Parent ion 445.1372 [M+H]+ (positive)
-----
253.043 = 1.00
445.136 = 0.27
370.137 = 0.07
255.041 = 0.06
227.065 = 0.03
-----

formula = C21H24N4O3S2
precursor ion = C21H25N4O3S2+
fragments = 253.043 C14H9N2OS+, 227.065 C13H11N2S+
rdbe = 12
smiles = c1ccsc1-c1nn(-c2ccccc2)cc1C(=O)NCC1CCN(S(C)(=O)=O)CC1
instrument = Bruker timsTOF Pro 2
collision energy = 20 eV
ccs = 204.6
